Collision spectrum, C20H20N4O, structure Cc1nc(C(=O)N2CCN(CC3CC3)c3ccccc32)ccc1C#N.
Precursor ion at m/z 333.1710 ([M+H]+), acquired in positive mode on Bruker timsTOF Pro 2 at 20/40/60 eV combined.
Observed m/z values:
188.1319, 100% C12H16N2+
147.0924, 82% C9H11N2+
279.1249, 49% C16H15N4O+
133.0766, 41% C8H9N2+
333.1717, 40% C20H21N4O+
134.0842, 34% C8H10N2+
291.1248, 26% C17H15N4O+
187.1239, 21% C12H15N2+
Ion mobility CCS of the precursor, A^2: 183.8
